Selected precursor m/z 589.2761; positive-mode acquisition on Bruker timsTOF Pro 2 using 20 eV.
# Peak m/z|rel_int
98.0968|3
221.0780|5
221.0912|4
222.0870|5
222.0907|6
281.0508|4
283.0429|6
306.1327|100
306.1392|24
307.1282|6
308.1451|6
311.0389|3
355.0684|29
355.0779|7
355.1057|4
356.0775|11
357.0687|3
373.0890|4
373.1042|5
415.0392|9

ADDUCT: [2M+Na]+
FORMULA: C15H17N5O
FRAGMENTS: 306.1327 C15H17N5NaO+, 222.0870 C13H13NNaO+, 98.0968 C6H12N+
SMILES: O=C(NCc1cccnc1-n1cncn1)C1CC=CCC1
NAME: N-{[2-(1H-1,2,4-triazol-1-yl)pyridin-3-yl]methyl}cyclohex-3-ene-1-carboxamide
